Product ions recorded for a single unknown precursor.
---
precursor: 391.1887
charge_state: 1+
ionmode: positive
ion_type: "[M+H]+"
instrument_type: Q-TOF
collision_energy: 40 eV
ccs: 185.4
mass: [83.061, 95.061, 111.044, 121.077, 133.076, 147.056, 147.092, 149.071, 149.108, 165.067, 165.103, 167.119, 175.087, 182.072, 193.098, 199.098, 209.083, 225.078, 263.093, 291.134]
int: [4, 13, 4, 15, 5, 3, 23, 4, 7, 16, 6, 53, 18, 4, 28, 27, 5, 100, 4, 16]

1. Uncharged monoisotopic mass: 390.1804
2. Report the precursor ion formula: C21H23N6O2+
3. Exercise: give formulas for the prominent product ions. 225.078 C12H9N4O+; 199.098 C11H11N4+; 193.098 C10H13N2O2+; 167.119 C9H15N2O+; 147.092 C9H11N2+
4. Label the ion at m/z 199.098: C11H11N4+
5. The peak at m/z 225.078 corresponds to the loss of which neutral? C9H14N2O
6. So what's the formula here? C21H22N6O2
7. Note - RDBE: 14
8. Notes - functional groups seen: amide, nitrile, benzene ring, pyrazole
9. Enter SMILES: Cc1cc(NC(=O)C2CCCOC2c2ccnn2C)nn1-c1cccc(C#N)c1
